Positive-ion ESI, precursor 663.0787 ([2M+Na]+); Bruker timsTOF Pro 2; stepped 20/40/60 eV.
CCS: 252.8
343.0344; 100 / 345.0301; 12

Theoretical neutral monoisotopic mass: 320.0453
Q: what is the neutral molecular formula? C15H13FN2OS2
Major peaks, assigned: 343.0344 C15H13FN2NaOS2+
